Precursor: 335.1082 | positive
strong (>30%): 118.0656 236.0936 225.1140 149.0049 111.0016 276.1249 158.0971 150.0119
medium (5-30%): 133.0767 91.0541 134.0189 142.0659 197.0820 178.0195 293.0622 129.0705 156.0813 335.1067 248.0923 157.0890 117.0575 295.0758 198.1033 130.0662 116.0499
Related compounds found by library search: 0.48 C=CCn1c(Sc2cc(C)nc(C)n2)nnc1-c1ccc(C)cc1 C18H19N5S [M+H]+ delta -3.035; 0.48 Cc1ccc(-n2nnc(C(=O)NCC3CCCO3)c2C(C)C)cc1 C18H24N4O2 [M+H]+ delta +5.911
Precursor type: [M+H]+
Neutral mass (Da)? 334.1001
Formulas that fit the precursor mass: C21H15FO3 (+1.2 ppm), C17H14N6S (+2.6 ppm), C10H19N6O3PS (+9.7 ppm); 88 CHNOPSFCl formulas within 10 ppm
Which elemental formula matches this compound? C17H14N6S
Parent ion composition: C17H15N6S+
Main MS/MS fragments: 295.0758 C14H11N6S+; 293.0622 C14H9N6S+; 198.1033 C12H12N3+; 111.0016 C4H3N2S+; 91.0541 C7H7+
Unsaturation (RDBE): 14
Resolved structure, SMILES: n1nc(-c2ccc(C)cc2)n(CC=C)c1Sc1cc(C#N)ncn1
Which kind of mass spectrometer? Bruker timsTOF Pro 2
Collision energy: 40 eV
CCS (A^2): 182.1
